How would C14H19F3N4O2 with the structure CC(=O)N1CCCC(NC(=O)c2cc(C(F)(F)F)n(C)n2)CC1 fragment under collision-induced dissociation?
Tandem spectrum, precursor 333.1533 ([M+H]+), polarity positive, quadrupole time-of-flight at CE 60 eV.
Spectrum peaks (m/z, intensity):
70.067 10
79.055 7
81.068 4
90.035 3
98.097 77
111.081 4
177.028 100
CCS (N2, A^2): 171.0
